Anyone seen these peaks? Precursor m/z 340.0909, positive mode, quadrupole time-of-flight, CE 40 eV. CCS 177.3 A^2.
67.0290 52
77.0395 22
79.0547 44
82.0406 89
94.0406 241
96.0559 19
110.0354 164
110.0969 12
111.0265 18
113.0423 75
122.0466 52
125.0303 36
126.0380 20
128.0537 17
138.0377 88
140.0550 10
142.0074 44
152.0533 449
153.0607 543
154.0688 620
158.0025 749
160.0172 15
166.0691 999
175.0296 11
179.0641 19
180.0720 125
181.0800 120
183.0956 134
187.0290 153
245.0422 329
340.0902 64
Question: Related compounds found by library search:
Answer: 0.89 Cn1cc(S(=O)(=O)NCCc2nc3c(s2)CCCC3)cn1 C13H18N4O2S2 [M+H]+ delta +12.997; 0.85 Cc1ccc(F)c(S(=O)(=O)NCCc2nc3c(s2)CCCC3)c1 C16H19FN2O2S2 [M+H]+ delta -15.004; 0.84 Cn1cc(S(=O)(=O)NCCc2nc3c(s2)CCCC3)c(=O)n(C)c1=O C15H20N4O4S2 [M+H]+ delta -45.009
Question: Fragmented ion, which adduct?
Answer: [M+H]+
Question: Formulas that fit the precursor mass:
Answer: C10H18FN5O3S2 (+0.3 ppm), C11H14N7O4P (-2.6 ppm), C13H17N5O2S2 (+3.7 ppm); 88 CHNOPSFCl formulas within 10 ppm
Question: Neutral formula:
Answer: C13H17N5O2S2
Question: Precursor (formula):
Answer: C13H18N5O2S2+
Question: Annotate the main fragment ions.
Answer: 245.0422 C9H13N2O2S2+; 183.0956 C9H15N2S+; 166.0691 C9H12NS+; 158.0025 C4H4N3O2S+; 154.0688 C8H12NS+; 153.0607 C8H11NS+; 152.0533 C8H10NS+; 94.0406 C4H4N3+
Question: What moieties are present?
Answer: sulfonamide; thiazole; pyrimidine
Question: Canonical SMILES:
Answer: c1(N)ncc(S(=O)(=O)NCCc2nc3c(s2)CCCC3)cn1
